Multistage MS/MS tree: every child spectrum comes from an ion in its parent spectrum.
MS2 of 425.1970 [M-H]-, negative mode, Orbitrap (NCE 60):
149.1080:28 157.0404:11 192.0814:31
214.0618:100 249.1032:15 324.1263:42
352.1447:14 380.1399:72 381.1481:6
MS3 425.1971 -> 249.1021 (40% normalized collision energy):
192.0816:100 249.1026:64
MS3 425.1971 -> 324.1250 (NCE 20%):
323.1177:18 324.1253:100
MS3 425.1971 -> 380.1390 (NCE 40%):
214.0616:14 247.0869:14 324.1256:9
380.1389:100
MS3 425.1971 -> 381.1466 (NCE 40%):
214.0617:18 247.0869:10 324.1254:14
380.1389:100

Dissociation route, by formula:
C26H25N4O2- -(C4H9N2O)-> C22H16N2O-
C26H25N4O2- -(C2H7N)-> C24H18N3O2-
C26H25N4O2- -(C2H6N)-> C24H19N3O2-
FORMULA	C26H26N4O2
SMILES	C(c1cccc(N=C(c2ccccc2)c2c(O)[nH]c3cc(C(=O)NC)ccc23)c1)N(C)C
NAME	MEK inhibitor
